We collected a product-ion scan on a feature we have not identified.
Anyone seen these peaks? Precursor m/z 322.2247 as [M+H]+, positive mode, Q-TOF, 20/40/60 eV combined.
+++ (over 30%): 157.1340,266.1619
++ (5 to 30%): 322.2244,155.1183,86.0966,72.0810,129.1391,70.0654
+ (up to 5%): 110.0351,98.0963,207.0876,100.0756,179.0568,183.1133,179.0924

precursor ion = C16H28N5O2+
fragments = 266.1619 C12H20N5O2+, 157.1340 C8H17N2O+, 155.1183 C8H15N2O+
neutral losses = C4H8 (butene) to 266.1619
formula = C16H27N5O2
groups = lactam, urea, pyrazole
smiles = CCCN1CCCN(C(=O)Nc2cnn(C(C)(C)C)c2)CC1=O
